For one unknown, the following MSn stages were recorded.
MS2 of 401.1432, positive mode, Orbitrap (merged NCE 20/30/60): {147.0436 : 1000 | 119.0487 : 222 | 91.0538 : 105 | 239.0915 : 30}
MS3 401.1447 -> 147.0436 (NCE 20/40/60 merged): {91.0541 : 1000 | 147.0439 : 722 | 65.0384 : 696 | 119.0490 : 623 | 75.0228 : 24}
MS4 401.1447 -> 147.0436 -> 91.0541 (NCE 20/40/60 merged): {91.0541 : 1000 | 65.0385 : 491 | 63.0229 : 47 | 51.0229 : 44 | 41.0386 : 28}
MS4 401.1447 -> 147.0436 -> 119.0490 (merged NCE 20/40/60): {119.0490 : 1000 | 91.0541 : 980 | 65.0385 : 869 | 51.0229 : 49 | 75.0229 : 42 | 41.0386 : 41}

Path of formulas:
C18H25O10+ -(C9H18O8)-> C9H7O2+ -(C2O2)-> C7H7+
C18H25O10+ -(C9H18O8)-> C9H7O2+ -(CO)-> C8H7O+
adduct: [M+H]+
formula: C18H24O10
smiles: C(=O)(C=Cc1ccc(O)cc1)OCC(O)COC1OC(CO)C(O)C(O)C1O
name: Regaloside A
main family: Liliaceae
